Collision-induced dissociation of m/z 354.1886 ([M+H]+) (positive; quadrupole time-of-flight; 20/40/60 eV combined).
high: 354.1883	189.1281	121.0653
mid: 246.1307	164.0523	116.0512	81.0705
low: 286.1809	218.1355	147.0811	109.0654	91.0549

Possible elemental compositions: C14H31N3O3S2 (+1.8 ppm), C19H25F2NO3 (+3.0 ppm), C16H30Cl2FN3 (+3.5 ppm), C16H29F2NO3S (-6.5 ppm); 37 CHNOPSFCl formulas within 10 ppm. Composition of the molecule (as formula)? C19H25F2NO3. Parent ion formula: C19H26F2NO3+. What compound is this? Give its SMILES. c1(C2(C(=O)N3CCC(OC(F)F)C3)CCCCC2)ccc(OC)cc1.
